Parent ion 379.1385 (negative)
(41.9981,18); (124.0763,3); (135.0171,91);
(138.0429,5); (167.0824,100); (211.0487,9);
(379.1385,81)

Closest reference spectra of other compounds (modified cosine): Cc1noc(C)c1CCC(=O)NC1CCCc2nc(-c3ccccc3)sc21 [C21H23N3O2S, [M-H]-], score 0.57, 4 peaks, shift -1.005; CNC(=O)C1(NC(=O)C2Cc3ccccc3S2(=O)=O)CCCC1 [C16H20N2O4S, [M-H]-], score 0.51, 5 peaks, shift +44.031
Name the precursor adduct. [M-H]-
Formula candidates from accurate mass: C18H19F3N4O2 (-0.6 ppm), C13H22F6N4S (-3.1 ppm), C15H20F4N4O3 (-3.6 ppm), C16H24F3N2O3P (-5.0 ppm); 57 CHNOPSFCl formulas within 5 ppm
What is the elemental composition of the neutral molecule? C18H19F3N4O2
Write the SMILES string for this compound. CNC(=O)C1(NC(=O)c2cccc(-n3nccc3C(F)(F)F)c2)CCCC1
MS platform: Orbitrap ID-X
Which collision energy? merged NCE 20/30/45/60
